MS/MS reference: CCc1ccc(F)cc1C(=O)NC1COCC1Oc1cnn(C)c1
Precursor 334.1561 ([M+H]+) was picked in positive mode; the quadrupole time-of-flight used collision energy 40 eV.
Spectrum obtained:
<peaks>
77.0391; 3 "C6H5+"
99.0557; 4 "C4H7N2O+"
103.0550; 19
109.0457; 22 "C7H6F+"
123.0613; 12 "C8H8F+"
131.0489; 2 "C9H7O+"
133.0456; 23 "C9H6F+"
151.0561; 100 "C9H8FO+"
220.1144; 4 "C13H15FNO+"
</peaks>
Collision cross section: 177.4
